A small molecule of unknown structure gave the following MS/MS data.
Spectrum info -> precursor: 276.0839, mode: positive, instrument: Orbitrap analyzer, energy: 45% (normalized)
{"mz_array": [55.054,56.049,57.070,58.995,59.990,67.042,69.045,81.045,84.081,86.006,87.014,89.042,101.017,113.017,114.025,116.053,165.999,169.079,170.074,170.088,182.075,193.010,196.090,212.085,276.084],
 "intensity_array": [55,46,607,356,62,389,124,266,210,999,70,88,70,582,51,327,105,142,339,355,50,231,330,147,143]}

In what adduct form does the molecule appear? [M+H]+. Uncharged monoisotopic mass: 275.0762. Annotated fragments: 196.090 C9H14N3S+, 170.074 C7H12N3S+, 169.079 C8H13N2S+, 87.014 C3H5NS+, 86.006 C3H4NS+, 58.995 C2H3S+, 57.070 C4H9+, 55.054 C4H7+. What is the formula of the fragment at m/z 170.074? C7H12N3S+. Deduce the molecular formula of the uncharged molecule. C10H17N3O2S2. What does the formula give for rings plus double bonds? 4. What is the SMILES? C1C(S(C)(=O)=O)CN1c1nc(C(C)(C)C)ns1. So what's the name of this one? 3-tert-butyl-5-(3-methanesulfonylazetidin-1-yl)-1,2,4-thiadiazole.
